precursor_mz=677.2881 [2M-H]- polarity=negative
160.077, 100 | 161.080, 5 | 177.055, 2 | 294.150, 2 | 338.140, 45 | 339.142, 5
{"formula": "C20H21NO4", "smiles": "COc1cccc(C(CC(=O)O)NC(=O)c2cccc3c2CCC3)c1", "name": "3-[(2,3-dihydro-1H-inden-4-yl)formamido]-3-(3-methoxyphenyl)propanoic acid", "instrument": "Bruker timsTOF Pro 2", "collision_energy": "60 eV", "ccs": "250.5"}
